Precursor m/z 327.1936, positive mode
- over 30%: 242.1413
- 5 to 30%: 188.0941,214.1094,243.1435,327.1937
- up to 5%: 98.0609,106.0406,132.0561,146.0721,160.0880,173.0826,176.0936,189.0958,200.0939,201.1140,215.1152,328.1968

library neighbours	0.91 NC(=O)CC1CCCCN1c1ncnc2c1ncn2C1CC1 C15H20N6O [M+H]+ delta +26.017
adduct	[M+H]+
neutral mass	326.1855
formula	C17H22N6O
fragments	242.1413 C13H16N5+, 214.1094 C11H12N5+, 188.0941 C9H10N5+
rdbe	10
name	1-{1-[6-(3-methyl-1H-pyrazol-1-yl)pyridazin-3-yl]piperidin-3-yl}pyrrolidin-2-one
smiles	Cc1ccn(-c2ccc(N3CCCC(N4CCCC4=O)C3)nn2)n1
instrument	Bruker timsTOF Pro 2
collision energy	40 eV
ccs	179.4
